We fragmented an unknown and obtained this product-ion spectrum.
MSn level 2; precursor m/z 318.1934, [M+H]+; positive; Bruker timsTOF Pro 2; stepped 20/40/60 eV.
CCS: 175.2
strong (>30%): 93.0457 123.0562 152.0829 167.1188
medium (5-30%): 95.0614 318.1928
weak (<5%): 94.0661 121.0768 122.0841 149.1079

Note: [M+H]+ assumed; M = 318.1934 - 1.0073 = 317.1861 Da.
Even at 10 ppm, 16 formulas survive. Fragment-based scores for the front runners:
C13H24FN5O3 -0.6 ppm, 100%
C16H23N5O2 +3.0 ppm, 100%
C11H24ClN9 +5.7 ppm, 100%
The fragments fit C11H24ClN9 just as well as C16H23N5O2, but the true formula is C16H23N5O2 (+3.0 ppm, RDBE 8).
Top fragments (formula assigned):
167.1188 C9H15N2O+, loss of C7H9N3O
152.0829 C7H10N3O+, loss of C9H14N2O
123.0562 C6H7N2O+, loss of C10H17N3O
121.0768 C7H9N2+, loss of C9H15N3O2
95.0614 C5H7N2+, loss of C11H17N3O2
93.0457 C5H5N2+, loss of C11H19N3O2
Portions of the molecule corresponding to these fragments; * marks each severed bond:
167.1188 *C1CCCOC1c1ccnn1C
152.0829 *CNCc1nccnc1OC
123.0562 *Cc1nccnc1OC
95.0614 *C(*)c1ccnn1C
It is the C16H23N5O2 compound drawn as C1(c2ccnn2C)OCCCC1CNCc1nccnc1OC.
